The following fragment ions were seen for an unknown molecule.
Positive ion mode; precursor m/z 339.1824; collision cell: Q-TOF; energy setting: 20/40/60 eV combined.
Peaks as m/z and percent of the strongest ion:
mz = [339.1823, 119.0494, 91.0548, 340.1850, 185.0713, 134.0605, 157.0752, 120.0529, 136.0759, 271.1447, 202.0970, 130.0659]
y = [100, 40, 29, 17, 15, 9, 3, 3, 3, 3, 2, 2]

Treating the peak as [M+H]+ leaves a neutral of 339.1824 - 1.0073 = 338.1751 Da.
Candidates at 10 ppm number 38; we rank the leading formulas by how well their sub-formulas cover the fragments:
C12H22N10S +0.5 ppm, 84%
C19H22N4O2 +2.5 ppm, 84%
C14H23ClN8 +5.0 ppm, 84%
C12H19FN10O +7.1 ppm, 84%
No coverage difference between C19H22N4O2 and C12H22N10S was observed; formula = C19H22N4O2 (+2.5 ppm, RDBE 11).
Key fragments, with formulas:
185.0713 C11H9N2O+, loss of C8H14N2O
157.0752 C10H9N2+, loss of C9H14N2O2
134.0605 C8H8NO+, loss of C11H15N3O
119.0494 C8H7O+, loss of C11H16N4O
91.0548 C7H7+, loss of C12H16N4O2; benzyl/tropylium
Likely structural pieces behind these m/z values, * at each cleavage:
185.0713 *C(=O)c1cccc(Cn2ccnc2)c1
157.0752 *c1cccc(Cn2ccnc2)c1
134.0605 *Cc1cccc(C(=O)N*)c1
119.0494 *Cc1cccc(C(*)=O)c1
Structure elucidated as O=C1CCC(NC(=O)c2cccc(Cn3ccnc3)c2)C(C2CC2)N1; its formula is C19H22N4O2.
